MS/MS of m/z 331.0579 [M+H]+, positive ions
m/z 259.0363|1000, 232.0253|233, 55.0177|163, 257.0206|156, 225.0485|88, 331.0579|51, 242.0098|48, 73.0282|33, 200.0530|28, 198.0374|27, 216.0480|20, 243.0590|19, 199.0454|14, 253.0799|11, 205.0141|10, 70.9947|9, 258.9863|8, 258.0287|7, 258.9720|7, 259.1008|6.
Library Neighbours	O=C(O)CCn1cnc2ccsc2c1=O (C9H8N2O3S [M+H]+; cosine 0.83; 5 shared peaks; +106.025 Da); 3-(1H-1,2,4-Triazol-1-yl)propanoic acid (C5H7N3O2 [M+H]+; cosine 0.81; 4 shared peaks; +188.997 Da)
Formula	C16H14N2O2S2
Fragments	259.0363 C13H11N2S2+; 257.0206 C13H9N2S2+; 55.0177 C3H3O+
Smiles	Cc1ccc(-c2csc3ncnc(SCCC(=O)O)c23)cc1
Name	TTP 22
Instrument	Orbitrap ID-X
Collision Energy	NCE 45%
